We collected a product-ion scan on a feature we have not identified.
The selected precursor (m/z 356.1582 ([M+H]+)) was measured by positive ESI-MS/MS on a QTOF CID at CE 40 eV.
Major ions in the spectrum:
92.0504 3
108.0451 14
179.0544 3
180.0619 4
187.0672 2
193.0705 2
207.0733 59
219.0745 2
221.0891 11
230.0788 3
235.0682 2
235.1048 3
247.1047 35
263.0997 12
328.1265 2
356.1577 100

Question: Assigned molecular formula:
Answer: C20H19F2N3O
Question: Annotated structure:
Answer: Cc1cc(N2CCC(OCc3ccncc3)C2)c2ccc(F)c(F)c2n1
